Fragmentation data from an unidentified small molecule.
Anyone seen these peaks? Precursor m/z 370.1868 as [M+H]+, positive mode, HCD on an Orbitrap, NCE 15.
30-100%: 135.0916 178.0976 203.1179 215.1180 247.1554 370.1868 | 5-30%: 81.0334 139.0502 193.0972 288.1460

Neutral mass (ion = [M+H]+): 370.1868 - 1.0073 = 369.1795 Da.
27 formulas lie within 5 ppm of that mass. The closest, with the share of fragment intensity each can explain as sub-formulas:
C14H24ClN9O +0.8 ppm, 100%
C13H24N9O2P +1.3 ppm, 100%
C19H23N5O3 -1.5 ppm, 100%
C10H25FN9O3P -1.8 ppm, 85%
C16H24FN5O4 -4.6 ppm, 97%
Coverage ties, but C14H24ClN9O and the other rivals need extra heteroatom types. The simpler C19H23N5O3 is right (-1.5 ppm; RDBE 11).
Proposed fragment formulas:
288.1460 C14H18N5O2+, loss of C5H6O
215.1180 C13H15N2O+, loss of C6H9N3O2
178.0976 C9H12N3O+, loss of C10H12N2O2
139.0502 C6H7N2O2+, loss of C13H17N3O
135.0916 C8H11N2+, loss of C11H13N3O3
81.0334 C5H5O+, loss of C14H19N5O2
Putative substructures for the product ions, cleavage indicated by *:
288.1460 *N(Cc1nn(C)c2c1CCC2)C(=O)c1cn(C)nc1OC
178.0976 *C(=O)N(*)Cc1nn(C)c2c1CCC2
139.0502 *C(=O)c1cn(C)nc1OC
135.0916 *Cc1nn(C)c2c1CCC2
Formula C19H23N5O3 - structure COc1nn(C)cc1C(=O)N(Cc1ccco1)Cc1nn(C)c2c1CCC2.
